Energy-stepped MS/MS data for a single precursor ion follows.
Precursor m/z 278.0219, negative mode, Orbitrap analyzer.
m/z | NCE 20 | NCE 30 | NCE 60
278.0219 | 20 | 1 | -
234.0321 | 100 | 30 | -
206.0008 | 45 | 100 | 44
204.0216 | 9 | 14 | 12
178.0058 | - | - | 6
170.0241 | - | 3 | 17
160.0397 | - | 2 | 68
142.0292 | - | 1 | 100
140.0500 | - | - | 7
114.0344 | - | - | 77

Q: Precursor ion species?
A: [M-H]-
Q: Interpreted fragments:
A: 234.0321 C12H9ClNO2-; 206.0008 C10H5ClNO2-; 204.0216 C11H7ClNO-; 170.0241 C10H4NO2-
Q: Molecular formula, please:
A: C13H10ClNO4
Q: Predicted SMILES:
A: O=C(O)c1c[nH]cc1-c1cc(Cl)c2c(c1)OCCO2
